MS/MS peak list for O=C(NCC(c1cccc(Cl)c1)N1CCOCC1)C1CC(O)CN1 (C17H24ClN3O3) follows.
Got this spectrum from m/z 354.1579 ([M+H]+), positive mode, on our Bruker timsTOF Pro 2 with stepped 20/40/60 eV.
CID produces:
mzs = [68.0497, 86.0602, 88.0756, 91.0542, 118.0655, 119.0730, 139.0309, 154.0423, 182.0373, 267.0900, 354.1586];
intensities = [23, 100, 2, 3, 15, 27, 3, 42, 21, 68, 53];
ion = ["C4H6N+", "C4H8NO+", "C4H10NO+", "C7H7+", "C8H8N+", "C8H9N+", "C8H8Cl+", "C8H9ClN+", "C9H9ClNO+", "C13H16ClN2O2+", "C17H25ClN3O3+"]
Collision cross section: 182.7
